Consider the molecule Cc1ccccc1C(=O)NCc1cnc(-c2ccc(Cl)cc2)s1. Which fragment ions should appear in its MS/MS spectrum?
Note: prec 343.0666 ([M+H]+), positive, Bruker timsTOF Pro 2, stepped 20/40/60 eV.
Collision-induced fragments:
- 70.9950  7
- 91.0544  55 C7H7+
- 119.0496  51 C8H7O+
- 154.9723  7
- 195.9988  15 C9H7ClNS+
- 207.9988  60 C10H7ClNS+
- 343.0672  100 C18H16ClN2OS+
